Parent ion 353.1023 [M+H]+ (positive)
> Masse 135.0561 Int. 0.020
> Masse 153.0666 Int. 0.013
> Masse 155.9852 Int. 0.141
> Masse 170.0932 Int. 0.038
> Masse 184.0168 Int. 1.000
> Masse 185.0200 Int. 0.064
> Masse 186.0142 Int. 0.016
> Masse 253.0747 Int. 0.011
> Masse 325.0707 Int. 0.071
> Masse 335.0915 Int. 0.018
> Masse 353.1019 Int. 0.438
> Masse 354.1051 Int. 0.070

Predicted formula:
C15H17ClN4O4
Can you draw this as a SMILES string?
CCOc1ncc(C(=O)NC2COCC2Oc2cn[nH]c2)cc1Cl
What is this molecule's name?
5-chloro-6-ethoxy-N-[(3S,4S)-4-(1H-pyrazol-4-yloxy)oxolan-3-yl]pyridine-3-carboxamide
MS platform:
Bruker timsTOF Pro 2
Which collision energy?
20 eV
Collision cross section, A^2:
178.7
